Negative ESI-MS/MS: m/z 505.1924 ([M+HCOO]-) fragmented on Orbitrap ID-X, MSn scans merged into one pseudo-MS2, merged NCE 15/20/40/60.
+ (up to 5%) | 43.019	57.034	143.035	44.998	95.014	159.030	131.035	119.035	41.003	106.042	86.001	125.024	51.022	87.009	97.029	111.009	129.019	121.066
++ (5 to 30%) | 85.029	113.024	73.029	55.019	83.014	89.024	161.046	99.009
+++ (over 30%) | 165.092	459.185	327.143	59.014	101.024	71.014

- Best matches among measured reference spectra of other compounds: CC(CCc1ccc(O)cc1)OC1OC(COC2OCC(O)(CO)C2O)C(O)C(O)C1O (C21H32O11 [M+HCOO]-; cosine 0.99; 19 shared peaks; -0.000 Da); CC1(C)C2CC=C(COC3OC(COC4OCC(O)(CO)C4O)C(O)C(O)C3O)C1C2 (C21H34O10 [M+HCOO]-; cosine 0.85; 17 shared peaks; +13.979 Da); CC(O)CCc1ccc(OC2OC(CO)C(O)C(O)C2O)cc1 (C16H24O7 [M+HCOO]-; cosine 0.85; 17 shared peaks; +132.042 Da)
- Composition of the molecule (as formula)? C21H32O11
- NEUTRAL_LOSSES: CH2O2 (formic acid from the adduct) to 459.185
- Fingerprint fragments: 113.024 = hexuronic-acid or hexose ring fragment; 59.014 = acetate or sugar cross-ring ion
- Unsaturation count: 6
- Identify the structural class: Fatty acyl glycosides
- npclassifier: Shikimates and Phenylpropanoids; Phenylethanoids (C6-C2); Phenylethanoids
- Substructure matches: phenol, alcohol, glycoside, benzene ring
- Structure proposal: CC(CCc1ccc(O)cc1)OC1OC(COC2OC(CO)C(O)C2O)C(O)C(O)C1O
- Structure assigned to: 6''-Arabinosylrhododendrin
- Taxonomic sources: Betula platyphylla, Betula pendula
